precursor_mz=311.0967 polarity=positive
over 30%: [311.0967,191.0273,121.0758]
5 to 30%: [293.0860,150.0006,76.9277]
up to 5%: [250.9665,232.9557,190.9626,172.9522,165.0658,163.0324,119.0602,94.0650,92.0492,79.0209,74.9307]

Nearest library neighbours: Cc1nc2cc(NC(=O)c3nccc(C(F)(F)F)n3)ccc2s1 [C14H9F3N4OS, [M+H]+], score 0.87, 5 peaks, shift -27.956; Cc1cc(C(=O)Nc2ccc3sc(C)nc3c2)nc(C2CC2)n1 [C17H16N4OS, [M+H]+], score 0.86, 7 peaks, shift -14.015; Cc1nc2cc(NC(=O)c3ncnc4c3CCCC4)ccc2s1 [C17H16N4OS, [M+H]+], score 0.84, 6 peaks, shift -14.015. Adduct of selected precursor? [M+H]+. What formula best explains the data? C16H14N4OS. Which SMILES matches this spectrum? s1c(C)nc2cc(NC(=O)c3cc4c(nn3)CCC4)ccc12. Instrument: Orbitrap ID-X. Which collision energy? NCE 20/45/60 merged.
